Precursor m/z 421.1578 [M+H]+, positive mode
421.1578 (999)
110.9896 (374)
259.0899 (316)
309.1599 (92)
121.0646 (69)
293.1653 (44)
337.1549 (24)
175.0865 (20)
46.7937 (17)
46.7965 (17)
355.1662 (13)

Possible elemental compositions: C24H24N2O3S (-0.6 ppm), C12H24F3N6O5P (+1.7 ppm), C20H27ClF2O5 (-2.3 ppm), C24H27ClF2S (+3.6 ppm); 93 CHNOPSFCl formulas within 5 ppm. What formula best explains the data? C24H24N2O3S. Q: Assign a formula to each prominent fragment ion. 309.1599 C19H21N2O2+, 293.1653 C19H21N2O+, 259.0899 C14H15N2OS+, 121.0646 C8H9O+, 110.9896 C5H3OS+. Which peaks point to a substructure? 121.0646 = methoxybenzyl. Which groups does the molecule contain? amide; methoxy; benzene ring; thiophene. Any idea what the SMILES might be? COc1ccc(CCC(=O)Nc2ccc3c(c2)CN(C(=O)c2cccs2)CC3)cc1. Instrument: Orbitrap ID-X. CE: 20% (normalized).
